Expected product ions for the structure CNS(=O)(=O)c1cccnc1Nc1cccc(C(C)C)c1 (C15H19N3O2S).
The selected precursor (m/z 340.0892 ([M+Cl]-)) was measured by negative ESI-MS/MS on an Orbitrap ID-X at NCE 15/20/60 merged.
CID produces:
304.1112 999
211.1224 239
64.9695 199
93.9960 74
209.1068 73
224.1177 71
63.9617 46
195.0916 40
225.1255 40
134.0963 38
108.0321 38
